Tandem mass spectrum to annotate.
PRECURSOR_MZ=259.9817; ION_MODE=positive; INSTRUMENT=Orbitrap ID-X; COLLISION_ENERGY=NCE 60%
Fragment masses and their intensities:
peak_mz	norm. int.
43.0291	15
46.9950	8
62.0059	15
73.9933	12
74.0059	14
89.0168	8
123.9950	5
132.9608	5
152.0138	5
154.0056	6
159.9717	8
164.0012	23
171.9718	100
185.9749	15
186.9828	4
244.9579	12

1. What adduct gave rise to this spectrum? [M+H]+
2. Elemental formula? C9H7Cl2N3S
3. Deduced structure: CSc1n[nH]c(-c2ccc(Cl)cc2Cl)n1
